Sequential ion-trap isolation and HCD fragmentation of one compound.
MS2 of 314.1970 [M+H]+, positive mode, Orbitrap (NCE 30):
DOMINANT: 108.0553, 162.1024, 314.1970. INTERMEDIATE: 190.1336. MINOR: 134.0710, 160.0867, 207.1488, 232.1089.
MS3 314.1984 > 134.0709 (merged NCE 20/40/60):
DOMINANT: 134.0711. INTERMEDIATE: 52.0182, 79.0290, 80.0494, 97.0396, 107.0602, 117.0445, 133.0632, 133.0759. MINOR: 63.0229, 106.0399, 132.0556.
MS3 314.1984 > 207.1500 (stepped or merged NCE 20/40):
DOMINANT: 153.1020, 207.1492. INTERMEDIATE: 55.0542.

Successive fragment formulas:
C17H24N5O+ -(C10H16N2O)-> C7H8N3+
C17H24N5O+ -(C5H5N3)-> C12H19N2O+
1. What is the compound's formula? C17H23N5O
2. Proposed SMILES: CC(C)(C)c1ccc(OCC2CCN(c3cnccn3)C2)nn1
